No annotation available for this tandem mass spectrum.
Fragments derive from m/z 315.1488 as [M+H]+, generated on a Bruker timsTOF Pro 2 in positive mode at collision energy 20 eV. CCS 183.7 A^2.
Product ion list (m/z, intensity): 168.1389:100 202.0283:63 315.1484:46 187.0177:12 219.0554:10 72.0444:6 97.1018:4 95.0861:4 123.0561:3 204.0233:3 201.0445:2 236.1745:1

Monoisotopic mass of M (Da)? 314.1413
Precursor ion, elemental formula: C13H23N4O3S+
Which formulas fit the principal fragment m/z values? 219.0554 C6H11N4O3S+; 202.0283 C6H8N3O3S+; 187.0177 C6H7N2O3S+; 168.1389 C10H18NO+; 123.0561 C6H7N2O+; 97.1018 C7H13+; 95.0861 C7H11+; 72.0444 C3H6NO+
Calculated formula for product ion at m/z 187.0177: C6H7N2O3S+
Mass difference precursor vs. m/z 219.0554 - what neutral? C7H12
State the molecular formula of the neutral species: C13H22N4O3S
What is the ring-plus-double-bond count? 5
Please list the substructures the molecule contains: amide; sulfonamide; pyrazole
Which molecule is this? N-(3-methylcyclohexyl)-3-(4-sulfamoyl-1H-pyrazol-1-yl)propanamide
Report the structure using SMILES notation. C(Cn1cc(S(N)(=O)=O)cn1)C(=O)NC1CCCC(C)C1
